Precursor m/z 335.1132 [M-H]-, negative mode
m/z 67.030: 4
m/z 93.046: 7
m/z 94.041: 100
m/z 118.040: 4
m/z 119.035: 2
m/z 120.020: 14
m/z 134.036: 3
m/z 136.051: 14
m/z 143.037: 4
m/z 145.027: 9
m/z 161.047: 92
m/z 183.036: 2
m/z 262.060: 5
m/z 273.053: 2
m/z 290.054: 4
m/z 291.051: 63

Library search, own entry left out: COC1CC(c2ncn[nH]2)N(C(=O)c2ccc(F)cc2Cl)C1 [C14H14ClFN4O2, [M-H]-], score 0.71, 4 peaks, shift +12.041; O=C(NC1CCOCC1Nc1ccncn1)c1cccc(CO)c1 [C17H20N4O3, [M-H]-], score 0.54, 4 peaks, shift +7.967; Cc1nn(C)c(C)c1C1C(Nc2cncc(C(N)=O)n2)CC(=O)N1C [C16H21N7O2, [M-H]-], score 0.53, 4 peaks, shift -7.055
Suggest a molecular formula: C16H15F3N4O
List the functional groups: amide, benzene ring, pyrimidine, trifluoromethyl
What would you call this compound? 4-amino-N-{1-[3-(trifluoromethyl)phenyl]cyclobutyl}pyrimidine-5-carboxamide
Structure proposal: Nc1ncncc1C(=O)NC1(c2cccc(C(F)(F)F)c2)CCC1
MS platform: Bruker timsTOF Pro 2
Energy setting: 60 eV
Collision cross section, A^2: 176.1
